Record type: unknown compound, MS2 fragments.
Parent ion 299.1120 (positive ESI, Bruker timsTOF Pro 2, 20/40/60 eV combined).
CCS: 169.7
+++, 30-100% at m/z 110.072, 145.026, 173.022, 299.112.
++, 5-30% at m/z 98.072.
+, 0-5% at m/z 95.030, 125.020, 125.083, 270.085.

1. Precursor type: [M+H]+
2. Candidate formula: C13H13F3N4O
3. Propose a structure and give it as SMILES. Cc1nnc(CNC(=O)c2ccc(C(F)(F)F)cc2)n1C
